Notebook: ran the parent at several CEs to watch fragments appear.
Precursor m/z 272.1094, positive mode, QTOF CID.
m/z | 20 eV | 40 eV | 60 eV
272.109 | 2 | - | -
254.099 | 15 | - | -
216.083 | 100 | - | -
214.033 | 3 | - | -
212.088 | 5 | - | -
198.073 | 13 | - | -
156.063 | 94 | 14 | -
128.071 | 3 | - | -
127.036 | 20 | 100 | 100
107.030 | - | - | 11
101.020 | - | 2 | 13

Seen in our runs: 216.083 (C10H12F2NO2+) tops the low-energy scan, 127.036 (C7H5F2+) tops the high-energy scan.
Question: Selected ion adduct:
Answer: [M+H]+
Question: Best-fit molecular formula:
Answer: C13H15F2NO3
Question: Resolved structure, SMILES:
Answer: c1ccc(CN(CCC(=O)O)C(=O)CC)c(F)c1F
Question: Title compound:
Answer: 3-{N-[(2,3-difluorophenyl)methyl]propanamido}propanoic acid
